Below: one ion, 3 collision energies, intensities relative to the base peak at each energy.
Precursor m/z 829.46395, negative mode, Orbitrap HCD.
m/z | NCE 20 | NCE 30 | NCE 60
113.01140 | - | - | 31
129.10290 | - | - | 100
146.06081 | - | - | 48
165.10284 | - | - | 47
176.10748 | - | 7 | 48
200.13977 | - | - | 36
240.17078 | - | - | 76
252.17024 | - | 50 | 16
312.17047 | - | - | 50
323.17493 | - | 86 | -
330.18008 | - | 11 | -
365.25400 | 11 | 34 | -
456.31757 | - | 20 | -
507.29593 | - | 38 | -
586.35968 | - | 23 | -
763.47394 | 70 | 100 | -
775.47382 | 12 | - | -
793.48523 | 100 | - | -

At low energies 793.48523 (C43H65N6O8-) dominates the spectrum; 129.10290 (C6H13N2O-) does so at high energies.
{"adduct": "[M+Cl]-", "fragments": "793.48523 C43H65N6O8-, 775.47382 C43H63N6O7-, 763.47394 C42H63N6O7-, 456.31757 C22H42N5O5-, 240.17078 C12H22N3O2-, 200.13977 C9H18N3O2-, 176.10748 C11H14NO-, 165.10284 C9H13N2O-", "formula": "C43H66N6O8", "smiles": "CCN(CC)CCCCC(NC(=O)C(CC(C)C)NC(=O)C(C)NC(=O)C(Cc1ccccc1)NC(=O)c1ccc(C(C)(C)C)cc1)C(=O)NC(CO)C(=O)OC"}
